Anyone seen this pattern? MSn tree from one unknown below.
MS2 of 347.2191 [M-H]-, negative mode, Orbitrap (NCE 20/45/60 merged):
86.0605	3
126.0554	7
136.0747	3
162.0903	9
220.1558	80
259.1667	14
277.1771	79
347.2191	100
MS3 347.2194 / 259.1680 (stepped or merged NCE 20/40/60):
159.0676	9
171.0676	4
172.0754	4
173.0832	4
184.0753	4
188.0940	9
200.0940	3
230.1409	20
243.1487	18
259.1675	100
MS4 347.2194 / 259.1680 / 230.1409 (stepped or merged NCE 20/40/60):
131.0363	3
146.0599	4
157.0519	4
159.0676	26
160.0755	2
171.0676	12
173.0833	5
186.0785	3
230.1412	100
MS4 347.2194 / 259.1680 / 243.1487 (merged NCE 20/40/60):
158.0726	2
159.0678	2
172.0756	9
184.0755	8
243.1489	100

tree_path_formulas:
C17H27N6O2-, minus C4H8O2 gives C13H19N6-, minus CH3N gives C12H16N5-
C17H27N6O2-, minus C4H8O2 gives C13H19N6-, minus H2N gives C13H17N5-
formula: C17H28N6O2
smiles: CCCC(=O)NCC(=O)Nc1c(C)nc(N2CCN(C)CC2)nc1C
